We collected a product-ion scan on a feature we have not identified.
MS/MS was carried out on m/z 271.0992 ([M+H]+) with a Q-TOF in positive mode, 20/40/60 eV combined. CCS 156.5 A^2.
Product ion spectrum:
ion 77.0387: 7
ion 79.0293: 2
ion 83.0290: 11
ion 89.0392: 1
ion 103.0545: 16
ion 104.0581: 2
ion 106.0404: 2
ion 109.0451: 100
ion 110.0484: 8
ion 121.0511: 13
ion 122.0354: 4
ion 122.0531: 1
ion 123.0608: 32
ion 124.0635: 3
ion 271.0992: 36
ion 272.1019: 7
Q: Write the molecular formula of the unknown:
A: C14H11FN4O
Q: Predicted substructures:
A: benzene ring; aryl fluoride
Q: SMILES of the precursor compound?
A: Fc1ccc(CCc2nc(-c3cnccn3)no2)cc1
Q: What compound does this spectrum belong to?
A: 2-{5-[2-(4-fluorophenyl)ethyl]-1,2,4-oxadiazol-3-yl}pyrazine
